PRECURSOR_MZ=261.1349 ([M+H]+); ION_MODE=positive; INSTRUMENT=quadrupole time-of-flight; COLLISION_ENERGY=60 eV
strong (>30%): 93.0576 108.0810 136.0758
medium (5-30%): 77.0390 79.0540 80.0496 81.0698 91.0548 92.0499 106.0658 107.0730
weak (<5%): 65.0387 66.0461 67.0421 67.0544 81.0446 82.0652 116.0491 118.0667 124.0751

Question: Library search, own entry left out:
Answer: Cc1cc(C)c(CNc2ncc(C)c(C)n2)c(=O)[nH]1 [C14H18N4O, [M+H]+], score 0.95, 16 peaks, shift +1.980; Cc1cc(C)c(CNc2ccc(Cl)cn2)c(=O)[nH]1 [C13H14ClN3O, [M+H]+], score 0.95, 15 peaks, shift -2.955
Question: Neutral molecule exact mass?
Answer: 260.1273
Question: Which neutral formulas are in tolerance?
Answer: C13H16N4O2 (+1.1 ppm), C10H20ClF3N2 (+3.5 ppm), C8H17ClN8 (+4.4 ppm), C7H18F2N4O4 (-7.6 ppm); 11 CHNOPSFCl formulas within 10 ppm
Question: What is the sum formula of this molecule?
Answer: C13H16N4O2
Question: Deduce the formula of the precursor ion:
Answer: C13H17N4O2+
Question: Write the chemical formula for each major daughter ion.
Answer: 136.0758 C8H10NO+, 108.0810 C7H10N+, 107.0730 C7H9N+, 106.0658 C7H8N+, 93.0576 C6H7N+, 92.0499 C6H6N+, 81.0446 C4H5N2+, 80.0496 C5H6N+
Question: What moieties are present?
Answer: amide, pyridine, pyrazole
Question: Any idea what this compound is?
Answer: N-[(4,6-dimethyl-2-oxo-1,2-dihydropyridin-3-yl)methyl]-2-(1H-pyrazol-1-yl)acetamide
Question: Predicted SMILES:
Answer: c1c(C)[nH]c(=O)c(CNC(=O)Cn2cccn2)c1C
